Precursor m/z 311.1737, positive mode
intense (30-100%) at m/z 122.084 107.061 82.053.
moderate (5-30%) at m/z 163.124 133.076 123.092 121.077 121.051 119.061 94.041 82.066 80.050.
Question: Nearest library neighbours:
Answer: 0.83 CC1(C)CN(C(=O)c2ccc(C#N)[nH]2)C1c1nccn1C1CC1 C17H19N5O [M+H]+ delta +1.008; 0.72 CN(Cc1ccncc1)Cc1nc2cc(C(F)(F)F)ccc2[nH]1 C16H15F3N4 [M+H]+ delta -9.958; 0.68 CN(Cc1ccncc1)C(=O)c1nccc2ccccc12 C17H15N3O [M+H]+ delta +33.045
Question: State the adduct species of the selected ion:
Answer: [M+H]+
Question: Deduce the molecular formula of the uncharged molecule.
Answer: C15H18N8
Question: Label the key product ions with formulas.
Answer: 163.124 C10H15N2+; 122.084 C7H10N2+; 121.077 C7H9N2+; 107.061 C6H7N2+; 82.053 C4H6N2+
Question: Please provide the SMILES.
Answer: C1CC1n1ccnc1C1N(c2nccn3nnnc23)CC1(C)C
Question: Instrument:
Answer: Bruker timsTOF Pro 2
Question: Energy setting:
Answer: 60 eV
Question: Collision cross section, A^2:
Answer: 169.1
